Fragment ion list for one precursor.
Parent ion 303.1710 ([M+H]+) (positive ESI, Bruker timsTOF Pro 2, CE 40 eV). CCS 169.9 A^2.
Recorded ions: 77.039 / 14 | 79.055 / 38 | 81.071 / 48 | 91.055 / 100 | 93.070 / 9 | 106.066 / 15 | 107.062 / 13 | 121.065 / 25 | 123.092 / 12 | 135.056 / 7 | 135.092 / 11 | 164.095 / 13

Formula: C17H22N2O3
Groups: methoxy; benzene ring
Smiles: c1cccc(OCc2nc(C3(COC)CCCC3)no2)c1C
Name: 3-[1-(methoxymethyl)cyclopentyl]-5-[(2-methylphenoxy)methyl]-1,2,4-oxadiazole
